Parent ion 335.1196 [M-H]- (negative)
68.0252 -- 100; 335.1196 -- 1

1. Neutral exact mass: 336.1256
2. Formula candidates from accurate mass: C10H23F3N4OS2 (+1.0 ppm), C12H18F6N2O2 (-1.1 ppm), C21H21O2P (-3.1 ppm), C15H20N4O3S (+3.8 ppm); 32 CHNOPSFCl formulas within 5 ppm
3. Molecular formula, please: C15H20N4O3S
4. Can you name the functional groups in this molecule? ketone; sulfonamide; benzene ring
5. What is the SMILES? CC(=O)c1ccc(S(=O)(=O)NC(Cn2nccn2)C(C)C)cc1
6. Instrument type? Orbitrap ID-X
7. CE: NCE 30%
